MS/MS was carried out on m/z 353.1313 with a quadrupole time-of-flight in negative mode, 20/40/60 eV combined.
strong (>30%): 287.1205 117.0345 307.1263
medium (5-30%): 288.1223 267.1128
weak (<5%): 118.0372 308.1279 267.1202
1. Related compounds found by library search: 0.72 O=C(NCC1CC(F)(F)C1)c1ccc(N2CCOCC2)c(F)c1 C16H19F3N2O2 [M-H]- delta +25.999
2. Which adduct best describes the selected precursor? [M+HCOO]-
3. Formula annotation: C16H18F2N2O2
4. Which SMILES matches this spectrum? O=C(NCC1CCCN1CC(F)F)c1coc2ccccc12
5. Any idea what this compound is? N-{[1-(2,2-difluoroethyl)pyrrolidin-2-yl]methyl}-1-benzofuran-3-carboxamide
